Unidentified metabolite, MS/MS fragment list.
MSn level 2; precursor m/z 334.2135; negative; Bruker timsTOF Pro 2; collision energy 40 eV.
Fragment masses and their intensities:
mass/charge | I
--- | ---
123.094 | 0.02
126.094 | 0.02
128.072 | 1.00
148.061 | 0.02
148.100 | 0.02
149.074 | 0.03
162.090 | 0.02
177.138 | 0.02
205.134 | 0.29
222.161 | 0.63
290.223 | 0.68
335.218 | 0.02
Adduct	[M-H]-
Formula	C18H29N3O3
Smiles	Cc1nn(CC(C)C)c(C)c1CCC(=O)N1CCCC(C(=O)O)C1
